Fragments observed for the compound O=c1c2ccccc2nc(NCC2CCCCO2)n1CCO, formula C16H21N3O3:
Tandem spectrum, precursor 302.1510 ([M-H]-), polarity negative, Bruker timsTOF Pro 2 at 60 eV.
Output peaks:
strong (>30%): 116.0383 [C7H4N2-]
medium (5-30%): 188.0580 [C10H8N2O2-] 187.0516 [C10H7N2O2-] 161.0349 160.0267 145.0465 145.0414 [C8H5N2O-] 118.0299
CCS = 170.3
